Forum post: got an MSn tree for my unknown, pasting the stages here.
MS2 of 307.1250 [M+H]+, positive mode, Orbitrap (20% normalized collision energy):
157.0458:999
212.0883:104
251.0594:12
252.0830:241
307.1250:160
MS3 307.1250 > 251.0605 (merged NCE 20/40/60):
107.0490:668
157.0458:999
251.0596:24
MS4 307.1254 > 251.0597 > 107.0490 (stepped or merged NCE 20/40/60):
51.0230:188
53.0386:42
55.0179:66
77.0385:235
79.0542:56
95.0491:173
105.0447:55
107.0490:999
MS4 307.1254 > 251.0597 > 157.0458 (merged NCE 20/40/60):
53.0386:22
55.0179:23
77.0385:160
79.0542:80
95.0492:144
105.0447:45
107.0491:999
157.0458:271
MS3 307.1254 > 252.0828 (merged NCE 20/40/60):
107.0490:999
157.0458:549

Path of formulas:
C16H17F2N2O2+ -(CH9FO)-> C15H8FN2O+ -(C8HFN2)-> C7H7O+
Write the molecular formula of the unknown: C16H16F2N2O2. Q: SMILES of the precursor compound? FC(F)Oc1ccc(CN2CC(Oc3ccncc3)C2)cc1.
